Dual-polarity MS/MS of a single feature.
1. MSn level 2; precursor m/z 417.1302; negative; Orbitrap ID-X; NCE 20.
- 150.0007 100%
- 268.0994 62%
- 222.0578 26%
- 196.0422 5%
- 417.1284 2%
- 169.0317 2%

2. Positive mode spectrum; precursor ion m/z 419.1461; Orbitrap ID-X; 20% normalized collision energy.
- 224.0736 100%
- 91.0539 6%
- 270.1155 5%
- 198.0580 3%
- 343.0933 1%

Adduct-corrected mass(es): 418.1375 from 417.1302 as [M-H]-, 418.1388 from 419.1461 as [M+H]+.
1. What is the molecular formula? C21H26N2O3S2
2. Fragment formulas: from the [M+H]+ precursor, 270.1155 C13H20NO3S+, 224.0736 C11H14NO2S+, 198.0580 C9H12NO2S+, 91.0539 C7H7+
3. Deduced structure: c1(NC(=S)NCc2ccccc2)sc2c(c1C(=O)OCC)CC(C)(CC)OC2
